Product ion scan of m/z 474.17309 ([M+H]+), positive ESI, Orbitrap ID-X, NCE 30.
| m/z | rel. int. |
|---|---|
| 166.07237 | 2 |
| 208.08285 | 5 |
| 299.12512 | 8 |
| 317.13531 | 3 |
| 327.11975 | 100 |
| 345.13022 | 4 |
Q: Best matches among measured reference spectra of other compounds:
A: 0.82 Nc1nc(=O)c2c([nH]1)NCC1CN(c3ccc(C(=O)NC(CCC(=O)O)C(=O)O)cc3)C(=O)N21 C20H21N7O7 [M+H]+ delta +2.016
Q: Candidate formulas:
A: C20H23N7O7 (-0.2 ppm), C18H31ClF3N5S2 (-0.7 ppm), C15H23F4N7O6 (+2.6 ppm), C25H29Cl2N3O2 (+4.5 ppm), C17H30Cl2F5N3O2 (+4.8 ppm); 133 CHNOPSFCl formulas within 5 ppm
Q: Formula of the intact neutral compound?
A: C20H23N7O7
Q: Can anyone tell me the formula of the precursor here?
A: C20H24N7O7+
Q: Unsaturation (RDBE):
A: 13
Q: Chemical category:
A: Organoheterocyclic compounds > Pteridines and derivatives > Pterins and derivatives
Q: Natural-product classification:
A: Alkaloids / Pseudoalkaloids
Q: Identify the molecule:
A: Calcium levofolinate
Q: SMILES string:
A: Nc1nc(=O)c2c([nH]1)NCC(CNc1ccc(C(=O)NC(CCC(=O)O)C(=O)O)cc1)N2C=O
Q: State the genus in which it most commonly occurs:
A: Homo
